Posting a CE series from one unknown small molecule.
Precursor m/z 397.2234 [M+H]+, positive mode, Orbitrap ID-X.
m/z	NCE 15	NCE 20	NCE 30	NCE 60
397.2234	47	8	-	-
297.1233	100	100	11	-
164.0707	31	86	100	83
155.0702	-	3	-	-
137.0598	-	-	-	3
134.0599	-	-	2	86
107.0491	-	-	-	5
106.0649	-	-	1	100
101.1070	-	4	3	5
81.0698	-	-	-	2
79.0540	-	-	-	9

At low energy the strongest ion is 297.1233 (C17H17N2O3+), but at high energy 106.0649 (C7H8N+) outgrows it.
FRAGMENTS	297.1233 C17H17N2O3+, 164.0707 C9H10NO2+, 134.0599 C8H8NO+, 106.0649 C7H8N+
FORMULA	C22H28N4O3
SMILES	Cc1ccc(NC(=O)NCC(c2ccc3c(c2)OCO3)N2CCN(C)CC2)cc1
